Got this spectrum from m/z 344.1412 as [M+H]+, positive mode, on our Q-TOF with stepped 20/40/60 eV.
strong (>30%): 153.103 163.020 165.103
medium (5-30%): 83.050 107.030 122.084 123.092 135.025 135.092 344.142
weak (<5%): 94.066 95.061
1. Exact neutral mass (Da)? 343.1332
2. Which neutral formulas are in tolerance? C18H18FN3O3 (+2.1 ppm), C10H19F6N3O3 (+2.5 ppm), C13H18F5N3O2 (+5.8 ppm), C16H26NO3PS (-9.3 ppm); 60 CHNOPSFCl formulas within 10 ppm
3. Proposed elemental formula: C18H18FN3O3
4. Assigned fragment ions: 163.020 C9H4FO2+; 135.025 C8H4FO+; 123.092 C7H11N2+; 122.084 C7H10N2+; 107.030 C7H4F+
5. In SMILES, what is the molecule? Cn1nccc1C1OCCC1CNC(=O)c1ccc(F)c2occc12
